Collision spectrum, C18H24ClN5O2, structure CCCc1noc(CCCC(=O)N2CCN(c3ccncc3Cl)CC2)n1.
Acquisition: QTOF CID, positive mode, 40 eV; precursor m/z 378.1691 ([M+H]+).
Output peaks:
85.0767 20
86.0611 9
96.0449 6
97.0291 4
111.0560 17
124.0762 30
139.0507 43
155.0377 41
181.0980 10
182.0490 5
196.0641 15
198.0799 100
224.0595 9
266.1062 62
294.1014 9
378.1698 6
